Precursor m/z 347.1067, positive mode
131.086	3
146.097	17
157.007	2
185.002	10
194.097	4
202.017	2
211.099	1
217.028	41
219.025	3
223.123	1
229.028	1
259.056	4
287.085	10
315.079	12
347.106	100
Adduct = [M+H]+
Formula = C17H18N2O4S
Precursor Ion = C17H19N2O4S+
Fragments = 315.079 C16H15N2O3S+; 185.002 C6H5N2O3S+; 146.097 C10H12N+
Neutral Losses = CH4O (methanol) to 315.079
Groups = ester, methoxy, sulfonamide, benzene ring, pyridine
Name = methyl 5-{[(1-phenylcyclopropyl)methyl]sulfamoyl}pyridine-2-carboxylate
Smiles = COC(=O)c1ccc(S(=O)(=O)NCC2(c3ccccc3)CC2)cn1
Instrument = Bruker timsTOF Pro 2
Collision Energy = 20 eV
Ccs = 173.2
